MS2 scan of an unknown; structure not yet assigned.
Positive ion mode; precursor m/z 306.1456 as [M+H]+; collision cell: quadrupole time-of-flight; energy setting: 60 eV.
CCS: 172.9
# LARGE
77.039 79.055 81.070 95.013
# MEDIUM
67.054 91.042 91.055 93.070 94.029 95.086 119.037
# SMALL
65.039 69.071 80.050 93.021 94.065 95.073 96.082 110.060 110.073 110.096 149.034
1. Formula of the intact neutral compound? C15H19N3O4
2. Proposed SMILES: C=CC(C)(CCOC)C(=O)NCc1noc(-c2ccco2)n1
3. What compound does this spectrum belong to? N-{[5-(furan-2-yl)-1,2,4-oxadiazol-3-yl]methyl}-2-(2-methoxyethyl)-2-methylbut-3-enamide
